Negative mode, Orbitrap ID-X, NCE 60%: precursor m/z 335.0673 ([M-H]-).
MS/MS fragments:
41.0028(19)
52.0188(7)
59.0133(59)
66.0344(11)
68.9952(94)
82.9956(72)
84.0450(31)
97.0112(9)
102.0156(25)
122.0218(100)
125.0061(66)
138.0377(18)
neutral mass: 336.0755
fragments: 122.0218 C4H3F3N-; 102.0156 C4H2F2N-; 84.0450 C4H6NO-; 82.9956 C4H3S-; 68.9952 CF3-; 66.0344 C4H4N-; 52.0188 C3H2N-; 41.0028 C2HO-
formula: C13H15F3N2O3S
smiles: O=C(CC(=O)N1CCOC(c2cccs2)C1)NCC(F)(F)F
name: 3-oxo-3-[2-(thiophen-2-yl)morpholin-4-yl]-N-(2,2,2-trifluoroethyl)propanamide
